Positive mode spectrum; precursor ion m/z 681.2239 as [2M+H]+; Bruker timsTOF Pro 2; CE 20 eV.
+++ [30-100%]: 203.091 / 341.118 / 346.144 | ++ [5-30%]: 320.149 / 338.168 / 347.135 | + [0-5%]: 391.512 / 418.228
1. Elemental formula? C18H17ClN4O
2. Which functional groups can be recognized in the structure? amide; benzene ring; pyridine; pyrazole; aryl chloride
3. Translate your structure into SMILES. CC(c1ccccc1Cl)N(C)C(=O)c1cnn(-c2cccnc2)c1
